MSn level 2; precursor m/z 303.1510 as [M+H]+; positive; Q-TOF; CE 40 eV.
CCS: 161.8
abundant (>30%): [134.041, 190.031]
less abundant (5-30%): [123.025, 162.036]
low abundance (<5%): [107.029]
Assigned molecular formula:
C17H19FN2O2
Can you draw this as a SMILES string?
C1(C)C(C)CN(C(=O)c2ncoc2-c2ccccc2F)C1C
